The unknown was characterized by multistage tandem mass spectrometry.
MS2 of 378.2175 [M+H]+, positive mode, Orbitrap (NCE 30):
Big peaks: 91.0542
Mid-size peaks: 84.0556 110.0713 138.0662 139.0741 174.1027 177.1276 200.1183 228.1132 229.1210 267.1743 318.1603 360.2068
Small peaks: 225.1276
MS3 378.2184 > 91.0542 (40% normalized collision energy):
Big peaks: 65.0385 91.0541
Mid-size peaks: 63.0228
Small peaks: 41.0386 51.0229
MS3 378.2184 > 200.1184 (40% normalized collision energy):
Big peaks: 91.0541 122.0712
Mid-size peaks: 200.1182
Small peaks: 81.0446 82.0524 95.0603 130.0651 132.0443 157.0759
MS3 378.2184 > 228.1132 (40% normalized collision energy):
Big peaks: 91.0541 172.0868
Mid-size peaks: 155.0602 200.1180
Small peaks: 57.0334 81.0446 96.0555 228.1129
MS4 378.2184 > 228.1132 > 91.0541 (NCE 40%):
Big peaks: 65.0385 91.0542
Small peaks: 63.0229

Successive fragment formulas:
C23H28N3O2+ -(C16H21N3O2)-> C7H7+
C23H28N3O2+ -(C11H14O2)-> C12H14N3+
C23H28N3O2+ -(C10H14O)-> C13H14N3O+ -(C6H7N3O)-> C7H7+
1. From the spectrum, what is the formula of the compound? C23H27N3O2
2. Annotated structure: Cc1ccc(C(C)C)c(OC(C)C(=O)Nc2ccnn2Cc2ccccc2)c1
